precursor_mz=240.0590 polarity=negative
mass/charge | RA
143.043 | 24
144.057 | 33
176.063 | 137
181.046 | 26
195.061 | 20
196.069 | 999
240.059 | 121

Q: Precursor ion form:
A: [M-H]-
Q: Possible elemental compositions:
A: C10H9F2N3O2 (0.0 ppm), C7H16ClN3O2S (+4.6 ppm), C7H10F3N3O3 (-4.8 ppm); 9 CHNOPSFCl formulas within 5 ppm
Q: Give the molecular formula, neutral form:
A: C10H9F2N3O2
Q: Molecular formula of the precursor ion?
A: C10H8F2N3O2-
Q: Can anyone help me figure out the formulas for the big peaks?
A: 196.069 C9H8F2N3-; 176.063 C9H7FN3-; 144.057 C8H6N3-
Q: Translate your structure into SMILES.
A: Cc1nn(CC(=O)O)c2nc(C(F)F)ccc12
Q: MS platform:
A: Orbitrap ID-X
Q: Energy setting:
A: NCE 15
